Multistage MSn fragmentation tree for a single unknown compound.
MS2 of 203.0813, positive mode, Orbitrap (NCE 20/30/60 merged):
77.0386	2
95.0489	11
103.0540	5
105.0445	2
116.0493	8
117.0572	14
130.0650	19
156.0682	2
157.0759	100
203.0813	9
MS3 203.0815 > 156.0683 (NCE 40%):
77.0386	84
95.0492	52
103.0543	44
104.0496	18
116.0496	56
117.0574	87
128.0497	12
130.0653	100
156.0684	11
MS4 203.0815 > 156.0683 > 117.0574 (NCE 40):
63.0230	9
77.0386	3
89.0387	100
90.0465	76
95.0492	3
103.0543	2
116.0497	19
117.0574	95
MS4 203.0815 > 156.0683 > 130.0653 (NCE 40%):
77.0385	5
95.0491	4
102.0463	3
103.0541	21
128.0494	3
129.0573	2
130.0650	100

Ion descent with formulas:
C11H11N2O2+ -(CH3O2)-> C10H8N2+ -(C2HN)-> C8H7N+
C11H11N2O2+ -(CH3O2)-> C10H8N2+ -(CN)-> C9H8N+
Fragmented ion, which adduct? [M+H]+. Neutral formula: C11H10N2O2. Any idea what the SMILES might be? O=C(O)Cc1ccn(-c2ccccc2)n1.
